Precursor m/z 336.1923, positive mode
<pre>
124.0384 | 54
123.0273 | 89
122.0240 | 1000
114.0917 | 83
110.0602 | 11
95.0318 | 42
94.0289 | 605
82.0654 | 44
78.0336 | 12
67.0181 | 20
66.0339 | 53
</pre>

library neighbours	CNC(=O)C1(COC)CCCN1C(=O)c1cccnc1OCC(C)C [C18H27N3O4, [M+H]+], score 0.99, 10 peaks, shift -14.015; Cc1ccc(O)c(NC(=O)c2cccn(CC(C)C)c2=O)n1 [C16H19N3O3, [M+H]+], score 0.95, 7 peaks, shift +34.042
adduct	[M+H]+
candidate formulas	C17H31ClFNS (+0.1 ppm), C17H25N3O4 (+1.5 ppm), C16H30ClNO4 (-3.9 ppm), C12H25F4N3O3 (+5.4 ppm), C8H24F3N9S (+6.8 ppm); 27 CHNOPSFCl formulas within 10 ppm
formula	C17H25N3O4
rdbe	7
groups	amide, methoxy, pyridine, pyrrolidine
smiles	CNC(=O)C1(COC)CCCN1C(=O)c1cccnc1OC(C)C
name	2-(methoxymethyl)-N-methyl-1-[2-(propan-2-yloxy)pyridine-3-carbonyl]pyrrolidine-2-carboxamide
instrument	Bruker timsTOF Pro 2
collision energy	60 eV
ccs	174.3
